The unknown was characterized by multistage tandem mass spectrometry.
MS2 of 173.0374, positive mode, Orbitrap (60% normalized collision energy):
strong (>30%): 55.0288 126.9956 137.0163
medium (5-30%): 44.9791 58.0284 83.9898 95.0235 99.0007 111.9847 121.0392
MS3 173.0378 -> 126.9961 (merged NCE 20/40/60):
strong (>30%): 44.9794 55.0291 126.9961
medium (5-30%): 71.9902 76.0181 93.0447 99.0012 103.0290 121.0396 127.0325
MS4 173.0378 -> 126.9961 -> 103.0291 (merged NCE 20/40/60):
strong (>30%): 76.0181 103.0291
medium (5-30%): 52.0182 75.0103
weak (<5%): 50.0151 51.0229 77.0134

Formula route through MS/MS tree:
C6H9N2O2S+ -(C2H6O)-> C4H3N2OS+
Adduct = [M+H]+
Formula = C6H8N2O2S
Smiles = n1csc(NCC)c1C(=O)O
